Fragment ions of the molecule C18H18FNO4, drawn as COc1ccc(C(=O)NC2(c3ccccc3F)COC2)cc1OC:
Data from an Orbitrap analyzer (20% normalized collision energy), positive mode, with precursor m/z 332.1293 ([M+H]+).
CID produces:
peak_mz = [109.0448, 123.0604, 151.0554, 164.0707, 165.0547, 182.0813, 332.1294];
intensity = [4, 3, 6, 23, 75, 2, 100];
assignment = ["C7H6F+", "C8H8F+", "C9H8FO+", "C9H10NO2+", "C9H9O3+", "C9H12NO3+", "C18H19FNO4+"]
